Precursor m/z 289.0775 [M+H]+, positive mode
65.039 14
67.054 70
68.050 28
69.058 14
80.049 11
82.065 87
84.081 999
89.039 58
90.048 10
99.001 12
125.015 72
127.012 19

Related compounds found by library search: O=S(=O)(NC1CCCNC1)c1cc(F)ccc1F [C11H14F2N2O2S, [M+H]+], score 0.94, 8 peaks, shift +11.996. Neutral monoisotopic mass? 288.0699. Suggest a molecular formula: C12H17ClN2O2S. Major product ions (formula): 125.015 C7H6Cl+; 89.039 C7H5+; 84.081 C5H10N+; 82.065 C5H8N+; 67.054 C5H7+. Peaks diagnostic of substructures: 125.015 = chlorobenzyl, 84.081 = tetrahydropyridinium (piperidine type). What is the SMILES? Cc1cc(Cl)ccc1S(=O)(=O)NC1CCCNC1. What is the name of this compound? 4-chloro-2-methyl-N-(piperidin-3-yl)benzene-1-sulfonamide. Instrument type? Bruker timsTOF Pro 2. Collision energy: 60 eV. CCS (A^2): 165.7.
